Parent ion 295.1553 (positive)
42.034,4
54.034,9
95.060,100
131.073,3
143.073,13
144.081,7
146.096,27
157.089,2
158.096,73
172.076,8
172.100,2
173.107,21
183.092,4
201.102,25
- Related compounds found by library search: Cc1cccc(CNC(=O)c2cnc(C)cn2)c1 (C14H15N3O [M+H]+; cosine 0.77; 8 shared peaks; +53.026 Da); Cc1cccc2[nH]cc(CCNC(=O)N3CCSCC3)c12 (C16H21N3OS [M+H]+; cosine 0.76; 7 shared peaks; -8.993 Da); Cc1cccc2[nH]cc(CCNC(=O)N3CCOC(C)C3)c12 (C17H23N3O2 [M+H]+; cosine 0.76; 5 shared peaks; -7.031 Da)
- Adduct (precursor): [M+H]+
- Neutral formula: C17H18N4O
- What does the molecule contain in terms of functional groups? lactam, benzene ring, indole, imidazole
- Canonical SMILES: Cc1[nH]cnc1CN1CCc2c(c3ccccc3n2C)C1=O
- Name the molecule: alosetron
- Instrument: Orbitrap ID-X
- CE: 60% (normalized)
